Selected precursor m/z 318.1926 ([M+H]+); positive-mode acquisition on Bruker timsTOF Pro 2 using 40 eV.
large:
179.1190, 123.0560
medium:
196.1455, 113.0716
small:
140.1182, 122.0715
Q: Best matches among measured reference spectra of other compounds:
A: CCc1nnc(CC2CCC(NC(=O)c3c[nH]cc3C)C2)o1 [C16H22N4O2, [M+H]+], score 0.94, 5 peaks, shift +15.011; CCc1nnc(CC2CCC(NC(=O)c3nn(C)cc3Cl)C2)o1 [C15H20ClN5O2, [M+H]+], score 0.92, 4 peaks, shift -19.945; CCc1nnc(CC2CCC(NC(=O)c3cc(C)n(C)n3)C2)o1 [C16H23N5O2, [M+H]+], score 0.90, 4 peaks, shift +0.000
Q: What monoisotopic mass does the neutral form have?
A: 317.1852
Q: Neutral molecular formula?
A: C16H23N5O2
Q: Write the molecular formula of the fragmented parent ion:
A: C16H24N5O2+
Q: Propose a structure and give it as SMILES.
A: c1(C(=O)NC2CCC(Cc3nnc(CC)o3)C2)n[nH]c(C)c1C
